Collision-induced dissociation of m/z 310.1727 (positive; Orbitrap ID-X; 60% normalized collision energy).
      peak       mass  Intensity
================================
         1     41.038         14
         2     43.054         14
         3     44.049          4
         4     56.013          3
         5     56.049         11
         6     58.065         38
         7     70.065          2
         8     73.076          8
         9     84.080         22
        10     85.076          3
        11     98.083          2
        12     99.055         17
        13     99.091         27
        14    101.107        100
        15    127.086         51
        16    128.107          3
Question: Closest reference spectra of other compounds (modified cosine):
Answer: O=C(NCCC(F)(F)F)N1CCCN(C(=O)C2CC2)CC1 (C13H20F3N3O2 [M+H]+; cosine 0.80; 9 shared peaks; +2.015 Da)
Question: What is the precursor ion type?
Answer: [M+H]+
Question: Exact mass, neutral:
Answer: 309.1664
Question: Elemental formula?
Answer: C13H22F3N3O2
Question: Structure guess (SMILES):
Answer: CC(C)C(=O)N1CCCN(C(=O)NC(C)C(F)(F)F)CC1
Question: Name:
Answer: 4-(2-methylpropanoyl)-N-(1,1,1-trifluoropropan-2-yl)-1,4-diazepane-1-carboxamide
